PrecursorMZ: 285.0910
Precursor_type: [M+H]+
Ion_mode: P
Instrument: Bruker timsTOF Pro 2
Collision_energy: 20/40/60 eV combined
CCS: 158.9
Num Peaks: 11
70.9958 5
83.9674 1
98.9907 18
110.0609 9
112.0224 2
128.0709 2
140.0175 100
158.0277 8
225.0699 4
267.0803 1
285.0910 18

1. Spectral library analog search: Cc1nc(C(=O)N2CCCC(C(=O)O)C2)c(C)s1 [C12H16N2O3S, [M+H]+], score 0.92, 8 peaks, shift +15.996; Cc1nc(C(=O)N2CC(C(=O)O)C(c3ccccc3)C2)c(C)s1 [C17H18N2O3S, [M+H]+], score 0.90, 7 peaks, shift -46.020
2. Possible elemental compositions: C12H16N2O4S (+2.3 ppm), C10H21O5PS (-3.5 ppm), C11H19Cl2FN2O (-7.5 ppm), C9H20N2O4S2 (-9.6 ppm); 42 CHNOPSFCl formulas within 10 ppm
3. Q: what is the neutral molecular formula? C12H16N2O4S
4. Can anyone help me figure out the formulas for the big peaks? 225.0699 C10H13N2O2S+; 140.0175 C6H6NOS+; 110.0609 C6H8NO+
5. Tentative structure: Cc1nc(C(=O)N2CCOC(CC(=O)O)C2)c(C)s1
6. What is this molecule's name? 2-[4-(2,5-dimethyl-1,3-thiazole-4-carbonyl)morpholin-2-yl]acetic acid
